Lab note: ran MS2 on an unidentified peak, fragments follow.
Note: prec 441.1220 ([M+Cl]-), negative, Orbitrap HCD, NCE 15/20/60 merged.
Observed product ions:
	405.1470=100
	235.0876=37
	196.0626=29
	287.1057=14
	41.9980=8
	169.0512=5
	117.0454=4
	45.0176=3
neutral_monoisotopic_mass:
406.1542
Parent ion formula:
C24H18ClN6O-
Which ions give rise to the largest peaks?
405.1470 C24H17N6O-; 196.0626 C10H6N5-; 41.9980 CNO-
Propose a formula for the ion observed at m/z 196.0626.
C10H6N5-
Losses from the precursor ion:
ClH (hydrogen chloride) to 405.1470
Are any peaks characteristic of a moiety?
41.9980 = cyanate
Give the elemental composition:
C24H18N6O
Total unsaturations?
19
Functional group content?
amide; benzene ring; pyridine
SMILES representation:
Cc1ccccc1C(=O)Nc1ccc(-c2ccc3nnc(-c4ccccn4)n3n2)cc1
